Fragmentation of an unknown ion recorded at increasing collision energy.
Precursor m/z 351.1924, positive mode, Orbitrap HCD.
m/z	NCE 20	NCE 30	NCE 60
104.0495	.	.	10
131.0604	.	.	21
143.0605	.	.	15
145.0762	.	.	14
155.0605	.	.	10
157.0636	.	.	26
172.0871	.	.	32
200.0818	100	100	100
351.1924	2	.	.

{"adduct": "[M+H]+", "fragments": "200.0818 C11H10N3O+; 172.0871 C10H10N3+; 157.0636 C9H7N3+; 155.0605 C10H7N2+; 145.0762 C9H9N2+; 143.0605 C9H7N2+; 131.0604 C8H7N2+", "formula": "C19H22N6O", "smiles": "Cn1ccc(Nc2ccc(C(=O)N3CCC(c4ncc[nH]4)CC3)cc2)n1"}
